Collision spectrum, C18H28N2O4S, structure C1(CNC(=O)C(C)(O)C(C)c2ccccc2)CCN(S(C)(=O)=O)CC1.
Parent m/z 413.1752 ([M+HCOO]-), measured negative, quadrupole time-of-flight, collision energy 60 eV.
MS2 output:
78.9719 6 HNO2S-
78.9857 27 CH3O2S-
86.0247 47 C3H4NO2-
93.9969 32 CH4NO2S-
174.0596 82 C7H12NO2S-
183.1146 100 C9H15N2O2-
189.0705 5 C7H13N2O2S-
261.0933 12
Collision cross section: 198.5
